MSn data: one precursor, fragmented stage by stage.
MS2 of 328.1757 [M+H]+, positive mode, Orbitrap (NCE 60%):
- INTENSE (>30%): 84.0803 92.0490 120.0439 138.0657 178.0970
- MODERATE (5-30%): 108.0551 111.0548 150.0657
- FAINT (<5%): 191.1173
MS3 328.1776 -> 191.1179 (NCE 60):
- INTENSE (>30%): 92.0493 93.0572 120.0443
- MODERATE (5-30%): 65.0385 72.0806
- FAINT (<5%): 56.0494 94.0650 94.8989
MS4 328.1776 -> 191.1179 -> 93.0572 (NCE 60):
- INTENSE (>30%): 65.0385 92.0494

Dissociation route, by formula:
C17H22N5O2+ -(C6H7N3O)-> C11H15N2O+ -(C5H8NO)-> C6H7N+
Question: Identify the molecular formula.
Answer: C17H21N5O2
Question: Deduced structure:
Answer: COc1nccnc1N1CCC(N(C)C(=O)Cc2cccnc2)C1
